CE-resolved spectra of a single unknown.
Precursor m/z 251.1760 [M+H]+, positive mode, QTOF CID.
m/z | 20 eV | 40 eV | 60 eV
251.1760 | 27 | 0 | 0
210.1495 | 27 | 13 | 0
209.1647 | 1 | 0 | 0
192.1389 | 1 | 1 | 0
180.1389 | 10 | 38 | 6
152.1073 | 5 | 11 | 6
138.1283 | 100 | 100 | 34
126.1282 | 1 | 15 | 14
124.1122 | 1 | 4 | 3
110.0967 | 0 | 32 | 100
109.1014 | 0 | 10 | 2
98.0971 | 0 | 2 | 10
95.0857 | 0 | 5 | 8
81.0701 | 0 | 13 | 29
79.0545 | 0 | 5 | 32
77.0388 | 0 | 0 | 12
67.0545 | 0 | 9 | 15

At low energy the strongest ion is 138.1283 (C9H16N+), but at high energy 110.0967 (C7H12N+) outgrows it.
FRAGMENTS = 180.1389 C11H18NO+; 152.1073 C9H14NO+; 138.1283 C9H16N+; 126.1282 C8H16N+; 110.0967 C7H12N+; 81.0701 C6H9+; 79.0545 C6H7+; 77.0388 C6H5+
FORMULA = C14H22N2O2
SMILES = CC(=O)N1CC(C(=O)N2CCC3(CCC3)CC2)C1
NAME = 1-(3-{7-azaspiro[3.5]nonane-7-carbonyl}azetidin-1-yl)ethan-1-one
